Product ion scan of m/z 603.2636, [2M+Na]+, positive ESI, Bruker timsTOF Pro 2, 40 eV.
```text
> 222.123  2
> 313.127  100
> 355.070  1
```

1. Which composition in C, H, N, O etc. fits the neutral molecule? C14H18N4O3
2. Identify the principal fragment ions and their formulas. 313.127 C14H18N4NaO3+
3. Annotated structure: CC1Cc2c(C(=O)N(C)Cc3ccon3)n[nH]c2C(C)O1
4. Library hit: rac-(5R,7S)-N,5,7-trimethyl-N-[(1,2-oxazol-3-yl)methyl]-1H,4H,5H,7H-pyrano[3,4-c]pyrazole-3-carboxamide
